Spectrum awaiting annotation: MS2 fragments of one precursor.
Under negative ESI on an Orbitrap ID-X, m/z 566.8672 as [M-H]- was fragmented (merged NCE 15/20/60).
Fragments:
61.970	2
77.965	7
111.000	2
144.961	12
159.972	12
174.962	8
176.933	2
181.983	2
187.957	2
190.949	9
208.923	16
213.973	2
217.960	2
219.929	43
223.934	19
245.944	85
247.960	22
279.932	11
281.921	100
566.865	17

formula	C16H16Cl4N2O4S4
name	KC7f2
smiles	O=S(=O)(NCCSSCCNS(=O)(=O)c1cc(Cl)ccc1Cl)c1cc(Cl)ccc1Cl
